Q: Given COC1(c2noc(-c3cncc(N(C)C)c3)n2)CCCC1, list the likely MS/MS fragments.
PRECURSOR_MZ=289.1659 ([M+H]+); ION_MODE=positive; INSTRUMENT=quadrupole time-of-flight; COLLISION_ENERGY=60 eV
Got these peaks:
Intense, above 30% of base peak	175.0626; 122.0844; 121.0767; 107.0611; 94.0655
Moderate, 5-30%	191.0930; 148.0881; 147.0433; 133.0644; 132.0567; 119.0613; 106.0529; 105.0453; 99.0813; 93.0578; 80.0501; 79.0421; 78.0343; 69.0089
Faint, below 5%	149.0716
